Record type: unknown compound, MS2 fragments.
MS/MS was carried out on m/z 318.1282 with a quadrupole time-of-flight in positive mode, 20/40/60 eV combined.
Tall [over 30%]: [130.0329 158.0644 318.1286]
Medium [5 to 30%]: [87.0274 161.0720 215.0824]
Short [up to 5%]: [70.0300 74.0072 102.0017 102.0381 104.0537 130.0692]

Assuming [M+H]+, what neutral mass results? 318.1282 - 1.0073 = 317.1209 Da.
Got 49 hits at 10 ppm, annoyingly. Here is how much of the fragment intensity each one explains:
C13H20FN3O3S -0.1 ppm, 88%
C8H21ClFN7OS +2.6 ppm, 88%
C16H19N3O2S +3.5 ppm, 100%
C11H19F4N3OS +7.7 ppm, 93%
The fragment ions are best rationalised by C16H19N3O2S (delta +3.5 ppm, RDBE 9).
Peak-by-peak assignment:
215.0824 C12H11N2O2+, loss of C4H9NS
161.0720 C9H9N2O+, loss of C7H11NOS
158.0644 C7H12NOS+, loss of C9H8N2O
130.0329 C5H8NOS+, loss of C11H12N2O
102.0381 C4H8NS+, loss of C12H12N2O2
102.0017 C3H4NOS+, loss of C13H16N2O
87.0274 C4H7S+, loss of C12H13N3O2
Assigned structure Cc1nc2ccccc2c(=O)n1CCC(=O)N1CCSCC1; molecular formula C16H19N3O2S.
